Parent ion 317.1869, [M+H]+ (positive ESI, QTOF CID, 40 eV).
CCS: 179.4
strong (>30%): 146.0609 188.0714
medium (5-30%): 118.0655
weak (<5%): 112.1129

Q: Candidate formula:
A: C18H24N2O3
Q: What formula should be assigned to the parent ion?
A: C18H25N2O3+
Q: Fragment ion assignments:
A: 188.0714 C11H10NO2+, 146.0609 C9H8NO+, 118.0655 C8H8N+
Q: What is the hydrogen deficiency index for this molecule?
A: 8
Q: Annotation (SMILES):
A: CCC1(CO)CCCN1C(=O)c1ccc2c(c1)CCN2C(C)=O
